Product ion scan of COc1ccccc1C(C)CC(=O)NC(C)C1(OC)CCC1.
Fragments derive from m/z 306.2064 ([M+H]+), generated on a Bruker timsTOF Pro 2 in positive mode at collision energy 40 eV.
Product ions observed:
strong (>30%): 98.0966 [C6H12N+] 135.0810 [C9H11O+]
medium (5-30%): 70.0650 [C4H8N+] 79.0541 [C6H7+] 81.0699 [C6H9+] 105.0702 [C8H9+]
weak (<5%): 77.0387 [C6H5+] 103.0547 [C8H7+] 120.0574 [C8H8O+] 121.0646 [C8H9O+]
CCS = 170.0
